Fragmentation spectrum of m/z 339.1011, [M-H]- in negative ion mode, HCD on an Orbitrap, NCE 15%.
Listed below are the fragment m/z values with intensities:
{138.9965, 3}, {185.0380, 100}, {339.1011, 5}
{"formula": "C15H20N2O5S", "precursor_ion": "C15H19N2O5S-", "smiles": "OC(=O)C1CCCCC1C(=O)Nc1nc(C)c(C(=O)OCC)s1"}
